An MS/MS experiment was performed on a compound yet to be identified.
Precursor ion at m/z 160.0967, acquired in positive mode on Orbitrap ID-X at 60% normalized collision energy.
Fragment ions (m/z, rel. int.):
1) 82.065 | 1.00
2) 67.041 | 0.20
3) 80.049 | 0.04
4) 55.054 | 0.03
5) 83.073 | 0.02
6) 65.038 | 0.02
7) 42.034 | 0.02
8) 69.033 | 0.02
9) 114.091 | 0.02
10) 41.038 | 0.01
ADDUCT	[M+H]+
NEUTRAL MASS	159.0895
FRAGMENTS	82.065 C5H8N+, 80.049 C5H6N+, 67.041 C4H5N+, 55.054 C4H7+
FORMULA	C7H13NO3
NP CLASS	Alkaloids / Ornithine alkaloids / Pyrrolidine alkaloids
NAME	(2S,4S)-4-Methoxy-1-methylpyrrolidine-2-carboxylic acid
SMILES	COC1CC(C(=O)O)N(C)C1
